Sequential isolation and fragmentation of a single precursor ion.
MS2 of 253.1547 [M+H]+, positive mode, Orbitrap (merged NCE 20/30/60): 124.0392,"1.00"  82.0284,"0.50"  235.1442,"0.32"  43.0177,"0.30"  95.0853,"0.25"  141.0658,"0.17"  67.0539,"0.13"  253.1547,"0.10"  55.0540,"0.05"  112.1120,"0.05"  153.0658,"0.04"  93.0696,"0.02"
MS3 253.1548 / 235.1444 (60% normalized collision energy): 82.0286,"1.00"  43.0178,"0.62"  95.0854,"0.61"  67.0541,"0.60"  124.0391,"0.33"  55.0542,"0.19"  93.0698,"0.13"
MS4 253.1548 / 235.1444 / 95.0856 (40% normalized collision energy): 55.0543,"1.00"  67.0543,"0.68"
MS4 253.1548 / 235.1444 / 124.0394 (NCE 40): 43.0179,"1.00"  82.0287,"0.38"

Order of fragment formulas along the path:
C13H21N2O3+, minus H2O gives C13H19N2O2+, minus C6H8N2O2 gives C7H11+
C13H21N2O3+, minus H2O gives C13H19N2O2+, minus C7H13N gives C6H6NO2+
Molecular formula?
C13H20N2O3
Tentative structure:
Cc1noc(C)c1C(=O)NCC1(CO)CCCC1
